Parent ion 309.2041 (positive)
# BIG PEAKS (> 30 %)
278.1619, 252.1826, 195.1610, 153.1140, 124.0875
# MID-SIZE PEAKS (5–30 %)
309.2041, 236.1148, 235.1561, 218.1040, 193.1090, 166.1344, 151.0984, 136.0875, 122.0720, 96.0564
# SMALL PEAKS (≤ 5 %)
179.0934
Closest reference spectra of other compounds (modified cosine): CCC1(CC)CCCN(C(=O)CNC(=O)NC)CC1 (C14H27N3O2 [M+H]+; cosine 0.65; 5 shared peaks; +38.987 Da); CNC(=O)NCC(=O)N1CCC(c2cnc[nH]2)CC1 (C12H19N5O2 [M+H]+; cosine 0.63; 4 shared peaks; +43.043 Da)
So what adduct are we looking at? [M+H]+
If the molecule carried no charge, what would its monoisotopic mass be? 308.1961
Formula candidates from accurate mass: C14H24N6O2 (+2.4 ppm), C13H29ClN4O2 (-3.5 ppm), C14H32N2OS2 (+4.0 ppm), C9H25ClN10 (+5.2 ppm), C15H29FO5 (-10.0 ppm); 18 CHNOPSFCl formulas within 10 ppm
Give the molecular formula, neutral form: C14H24N6O2
Best-matching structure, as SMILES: CNC(=O)NCC(=O)N1CCCC(c2nncn2C(C)C)C1
Instrument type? Bruker timsTOF Pro 2
Collision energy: stepped 20/40/60 eV
Collision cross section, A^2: 168.3
